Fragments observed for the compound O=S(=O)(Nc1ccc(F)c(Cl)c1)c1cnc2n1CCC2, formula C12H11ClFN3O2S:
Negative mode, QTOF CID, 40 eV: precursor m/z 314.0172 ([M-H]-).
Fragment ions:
intense (above 30% of base peak):
222.024 314.018
moderate (5-30%):
142.994 182.004 186.047
faint (below 5%):
135.036 159.037 166.040 173.038 195.014 278.040 285.986
Collision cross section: 170.8
